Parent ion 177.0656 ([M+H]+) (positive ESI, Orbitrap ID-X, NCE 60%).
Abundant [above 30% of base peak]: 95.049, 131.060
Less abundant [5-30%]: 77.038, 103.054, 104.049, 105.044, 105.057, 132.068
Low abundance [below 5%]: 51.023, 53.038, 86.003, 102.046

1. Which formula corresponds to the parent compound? C9H8N2O2
2. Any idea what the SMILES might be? O=C(O)Cc1ccc2cn[nH]c2c1
3. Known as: 2-(1H-indazol-6-yl)acetic acid
